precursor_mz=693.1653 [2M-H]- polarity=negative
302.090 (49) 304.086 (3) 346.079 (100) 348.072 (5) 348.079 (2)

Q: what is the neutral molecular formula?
C14H21NO5S2
Rings/DBs:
5
So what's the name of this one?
4-{[2-methyl-4-(propan-2-yloxy)piperidin-1-yl]sulfonyl}thiophene-2-carboxylic acid
Annotated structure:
CC(C)OC1CCN(S(=O)(=O)c2csc(C(=O)O)c2)C(C)C1
Which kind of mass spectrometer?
Bruker timsTOF Pro 2
CE:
20 eV
CCS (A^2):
247.1
